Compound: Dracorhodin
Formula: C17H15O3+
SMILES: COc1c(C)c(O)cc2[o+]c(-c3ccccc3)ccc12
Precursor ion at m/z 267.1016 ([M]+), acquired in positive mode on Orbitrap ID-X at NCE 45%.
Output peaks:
Dominant [>30%]:
252.0784 [C16H12O3+]
Intermediate [5-30%]:
197.0599	207.0809 [C15H11O+]	223.0758 [C15H11O2+]	224.0837 [C15H12O2+]	251.0706 [C16H11O3+]	267.1019 [C17H15O3+]
Minor [<5%]:
105.0336	195.0810 [C14H11O+]	196.0886 [C14H12O+]
